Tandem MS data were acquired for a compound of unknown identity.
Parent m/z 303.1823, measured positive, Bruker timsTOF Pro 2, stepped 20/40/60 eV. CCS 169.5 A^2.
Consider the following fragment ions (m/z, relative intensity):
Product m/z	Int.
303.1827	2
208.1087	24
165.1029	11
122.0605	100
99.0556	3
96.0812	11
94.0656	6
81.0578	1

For [M+H]+ the neutral molecule weighs 303.1823 - 1.0073 = 302.1750.
Accurate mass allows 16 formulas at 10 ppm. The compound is C16H22N4O2 (+2.5 ppm, 8 rings plus double bonds).
Major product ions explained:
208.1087 C10H14N3O2+, loss of C6H9N
165.1029 C9H13N2O+, loss of C7H10N2O
122.0605 C7H8NO+, loss of C9H15N3O
96.0812 C6H10N+, loss of C10H13N3O2
94.0656 C6H8N+, loss of C10H15N3O2
Substructures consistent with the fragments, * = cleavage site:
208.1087 *C(=O)NC1CCC(Cc2nnc(C)o2)C1
165.1029 *C1CCC(Cc2nnc(C)o2)C1
122.0605 *C(=O)c1ccc(C)n1C
96.0812 *c1ccc(C)n1C
It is 1,5-dimethyl-N-[(1S,3R)-3-[(5-methyl-1,3,4-oxadiazol-2-yl)methyl]cyclopentyl]-1H-pyrrole-2-carboxamide, C16H22N4O2; SMILES string Cc1nnc(CC2CCC(NC(=O)c3ccc(C)n3C)C2)o1.
